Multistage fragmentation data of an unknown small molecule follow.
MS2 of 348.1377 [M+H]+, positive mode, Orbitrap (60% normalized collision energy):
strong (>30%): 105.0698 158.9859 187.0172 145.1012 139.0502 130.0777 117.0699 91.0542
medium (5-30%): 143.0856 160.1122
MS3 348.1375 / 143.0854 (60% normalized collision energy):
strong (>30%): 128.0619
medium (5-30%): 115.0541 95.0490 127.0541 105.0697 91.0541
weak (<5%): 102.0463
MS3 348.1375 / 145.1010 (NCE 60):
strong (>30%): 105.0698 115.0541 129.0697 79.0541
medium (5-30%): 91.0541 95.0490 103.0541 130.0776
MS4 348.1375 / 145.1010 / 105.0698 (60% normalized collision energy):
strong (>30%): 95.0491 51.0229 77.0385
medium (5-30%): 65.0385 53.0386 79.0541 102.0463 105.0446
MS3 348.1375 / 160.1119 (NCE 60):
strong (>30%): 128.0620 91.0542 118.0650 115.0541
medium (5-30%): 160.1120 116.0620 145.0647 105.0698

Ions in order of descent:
C17H22N3O3S+, minus C6H11N3O3S gives C11H11+
C17H22N3O3S+, minus C6H9N3O3S gives C11H13+, minus C3H4 gives C8H9+
C17H22N3O3S+, minus C6H8N2O3S gives C11H14N+
Formula	C17H21N3O3S
Smiles	Cc1cccc(C2CCCN2S(=O)(=O)c2cnn3c2OCCC3)c1
